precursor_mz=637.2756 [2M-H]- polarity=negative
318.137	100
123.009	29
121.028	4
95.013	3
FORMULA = C17H21NO5
FRAGMENTS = 318.137 C17H20NO5-, 123.009 C6H3O3-, 121.028 C7H5O2-
RDBE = 8
SMILES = c12cc(O)ccc1OCC(C(=O)N1CC(C3CCOCC3)C1)O2
NAME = 3-[3-(oxan-4-yl)azetidine-1-carbonyl]-2,3-dihydro-1,4-benzodioxin-6-ol
INSTRUMENT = Bruker timsTOF Pro 2
COLLISION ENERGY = 20/40/60 eV combined
CCS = 241.0
